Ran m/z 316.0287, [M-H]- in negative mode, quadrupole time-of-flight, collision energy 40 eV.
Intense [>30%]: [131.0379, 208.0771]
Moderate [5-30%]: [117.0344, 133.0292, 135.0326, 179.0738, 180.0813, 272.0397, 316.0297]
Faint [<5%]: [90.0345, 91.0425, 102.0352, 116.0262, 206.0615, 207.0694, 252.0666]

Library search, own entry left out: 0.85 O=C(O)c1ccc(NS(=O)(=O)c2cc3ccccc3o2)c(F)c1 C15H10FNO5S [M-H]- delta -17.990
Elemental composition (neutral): C15H11NO5S
Precursor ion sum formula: C15H10NO5S-
Assigned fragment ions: 272.0397 C14H10NO3S-; 135.0326 C7H5NO2-; 117.0344 C8H5O-; 116.0262 C8H4O-; 102.0352 C7H4N-
Proposed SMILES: c1ccc2cc(S(=O)(=O)Nc3ccc(C(=O)O)cc3)oc2c1
Give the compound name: 4-(1-benzofuran-2-sulfonamido)benzoic acid
